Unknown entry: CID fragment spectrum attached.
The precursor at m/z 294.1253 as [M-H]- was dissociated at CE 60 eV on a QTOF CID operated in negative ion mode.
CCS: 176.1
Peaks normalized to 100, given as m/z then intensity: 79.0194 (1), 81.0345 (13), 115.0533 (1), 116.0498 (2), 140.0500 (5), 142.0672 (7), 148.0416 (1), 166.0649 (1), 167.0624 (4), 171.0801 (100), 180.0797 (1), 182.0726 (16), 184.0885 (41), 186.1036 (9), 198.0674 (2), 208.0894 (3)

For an [M-H]- ion, the uncharged species has mass 294.1253 + 1.0073 = 295.1326 Da.
Formula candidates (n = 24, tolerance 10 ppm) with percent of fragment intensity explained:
C17H17N3O2 +1.7 ppm, 100%
C9H21N5O4S +3.9 ppm, 98%
C10H14FN9O +6.9 ppm, 98%
In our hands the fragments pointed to C17H17N3O2: +1.7 ppm, RDBE 11.
Sub-formulas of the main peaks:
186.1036 C11H12N3-, loss of C6H4O2
184.0885 C11H10N3-, loss of C6H6O2
182.0726 C11H8N3-, loss of C6H8O2
142.0672 C10H8N-, loss of C7H8N2O2
81.0345 C5H5O-, loss of C12H11N3O
The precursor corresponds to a C17H17N3O2 species with structure Cc1ccccc1-c1cc(NC(=O)c2ccoc2C)n(C)n1.
